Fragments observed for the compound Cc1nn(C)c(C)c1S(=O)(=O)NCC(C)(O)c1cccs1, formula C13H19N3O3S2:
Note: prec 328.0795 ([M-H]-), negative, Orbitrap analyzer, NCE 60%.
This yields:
(173.0379 100)  (82.9954 89)(C4H3S-)  (109.0764 28)  (188.0488 22)  (64.9696 10)(HO2S-)  (63.9618 9)(O2S-)  (174.0334 5)  (153.0660 3)
